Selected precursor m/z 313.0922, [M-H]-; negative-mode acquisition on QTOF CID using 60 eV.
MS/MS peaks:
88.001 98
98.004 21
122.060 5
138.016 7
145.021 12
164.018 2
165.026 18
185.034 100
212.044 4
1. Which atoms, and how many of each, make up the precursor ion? C13H12F3N4O2-
2. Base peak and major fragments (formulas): 212.044 C9H5F3N3-; 185.034 C8H4F3N2-; 165.026 C8H3F2N2-; 145.021 C8H2FN2-
3. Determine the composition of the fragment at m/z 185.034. C8H4F3N2-
4. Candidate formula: C13H13F3N4O2
5. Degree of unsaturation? 8
6. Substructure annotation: amide; pyridine; imidazole; trifluoromethyl
7. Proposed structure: O=C(NC(CC)C(N)=O)c1ccc2nc(C(F)(F)F)cn2c1
